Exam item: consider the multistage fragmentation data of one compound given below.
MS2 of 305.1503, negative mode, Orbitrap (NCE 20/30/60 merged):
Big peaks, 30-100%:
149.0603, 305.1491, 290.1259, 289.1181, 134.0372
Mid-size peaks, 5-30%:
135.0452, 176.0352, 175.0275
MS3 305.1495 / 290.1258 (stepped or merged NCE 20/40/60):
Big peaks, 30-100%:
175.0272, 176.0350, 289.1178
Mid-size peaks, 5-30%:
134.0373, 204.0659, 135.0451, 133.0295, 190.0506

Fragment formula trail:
C16H21N2O4-, minus CH3 gives C15H18N2O4-
{"adduct": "[M-H]-", "formula": "C16H22N2O4", "smiles": "COc1cc(C=CC(=O)NCCCCNC(C)=O)ccc1O"}
